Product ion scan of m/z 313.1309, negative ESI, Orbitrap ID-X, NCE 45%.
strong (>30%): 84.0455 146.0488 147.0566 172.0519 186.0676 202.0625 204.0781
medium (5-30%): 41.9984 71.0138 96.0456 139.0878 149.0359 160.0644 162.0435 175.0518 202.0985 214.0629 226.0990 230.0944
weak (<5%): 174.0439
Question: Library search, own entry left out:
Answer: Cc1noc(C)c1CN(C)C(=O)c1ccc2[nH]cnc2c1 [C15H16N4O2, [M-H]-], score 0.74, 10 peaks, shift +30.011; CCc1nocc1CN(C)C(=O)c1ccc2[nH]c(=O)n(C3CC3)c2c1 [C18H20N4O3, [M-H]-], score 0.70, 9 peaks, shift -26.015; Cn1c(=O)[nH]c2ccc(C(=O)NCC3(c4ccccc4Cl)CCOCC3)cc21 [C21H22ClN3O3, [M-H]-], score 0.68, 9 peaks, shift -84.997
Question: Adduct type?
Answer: [M-H]-
Question: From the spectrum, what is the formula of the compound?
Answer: C16H18N4O3
Question: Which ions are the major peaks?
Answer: 204.0781 C10H10N3O2-; 202.0625 C10H8N3O2-; 186.0676 C10H8N3O-; 172.0519 C9H6N3O-; 147.0566 C8H7N2O-; 146.0488 C8H6N2O-; 139.0878 C7H11N2O-; 84.0455 C4H6NO-
Question: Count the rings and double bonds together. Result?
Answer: 10
Question: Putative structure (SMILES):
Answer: CCc1nocc1CN(C)C(=O)c1ccc2[nH]c(=O)n(C)c2c1
